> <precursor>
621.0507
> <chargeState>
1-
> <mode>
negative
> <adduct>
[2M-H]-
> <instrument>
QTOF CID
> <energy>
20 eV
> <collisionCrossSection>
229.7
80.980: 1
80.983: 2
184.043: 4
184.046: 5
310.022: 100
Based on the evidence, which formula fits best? C13H13NO4S2
Can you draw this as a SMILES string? c1ccc(C)cc1N(C)S(=O)(=O)c1cc(C(=O)O)cs1
Record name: 5-[methyl(3-methylphenyl)sulfamoyl]thiophene-3-carboxylic acid
